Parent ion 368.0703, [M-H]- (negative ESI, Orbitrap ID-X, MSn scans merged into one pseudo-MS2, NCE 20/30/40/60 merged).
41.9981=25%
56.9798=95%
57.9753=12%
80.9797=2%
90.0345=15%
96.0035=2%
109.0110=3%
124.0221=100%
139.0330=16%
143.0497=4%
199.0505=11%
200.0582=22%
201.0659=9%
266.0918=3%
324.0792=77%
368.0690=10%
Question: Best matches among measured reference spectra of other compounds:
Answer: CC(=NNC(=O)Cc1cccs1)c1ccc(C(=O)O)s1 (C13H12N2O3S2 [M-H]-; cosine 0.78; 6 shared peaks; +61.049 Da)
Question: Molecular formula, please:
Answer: C18H15N3O4S
Question: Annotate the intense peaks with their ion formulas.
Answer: 324.0792 C17H14N3O2S-, 200.0582 C11H8N2O2-, 139.0330 C6H7N2S-, 124.0221 C6H6NS-, 41.9981 CNO-
Question: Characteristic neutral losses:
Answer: CO2 (carbon dioxide) to 324.0792
Question: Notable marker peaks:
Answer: 41.9981 = cyanate
Question: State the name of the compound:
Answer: 5-{N-[(5-methyl-3-phenyl-4-isoxazolyl)carbonyl]ethanehydrazonoyl}-2-thiophenecarboxylic acid
Question: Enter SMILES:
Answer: c1cccc(-c2noc(C)c2C(=O)NN=C(C)c2ccc(C(=O)O)s2)c1
